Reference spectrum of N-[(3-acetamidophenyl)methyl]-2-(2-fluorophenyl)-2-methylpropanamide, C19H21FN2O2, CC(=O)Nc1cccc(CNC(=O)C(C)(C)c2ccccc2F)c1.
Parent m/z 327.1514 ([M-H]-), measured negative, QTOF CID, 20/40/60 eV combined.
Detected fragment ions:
327.152 / 999
307.146 / 672
160.077 / 486
265.135 / 253
145.053 / 148
147.067 / 75
131.061 / 56
132.045 / 21
